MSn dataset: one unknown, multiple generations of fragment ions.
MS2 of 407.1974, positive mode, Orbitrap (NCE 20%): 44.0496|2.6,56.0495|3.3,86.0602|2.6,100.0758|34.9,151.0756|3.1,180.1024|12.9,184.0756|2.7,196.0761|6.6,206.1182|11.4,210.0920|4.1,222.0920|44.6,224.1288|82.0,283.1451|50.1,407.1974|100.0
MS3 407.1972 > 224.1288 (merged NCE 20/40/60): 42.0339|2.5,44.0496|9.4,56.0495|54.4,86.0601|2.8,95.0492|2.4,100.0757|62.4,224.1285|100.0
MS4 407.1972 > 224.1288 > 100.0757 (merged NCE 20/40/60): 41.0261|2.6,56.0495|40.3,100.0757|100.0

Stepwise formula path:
C24H27N2O4+ -(C12H9NO)-> C12H18NO3+ -(C7H8O2)-> C5H10NO+
{"adduct": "[M+H]+", "formula": "C24H26N2O4", "class": "Indoles and derivatives / Carbazoles", "smiles": "COc1ccccc1OCCNCC(O)COc1cccc2[nH]c3ccccc3c12", "name": "carvedilol"}
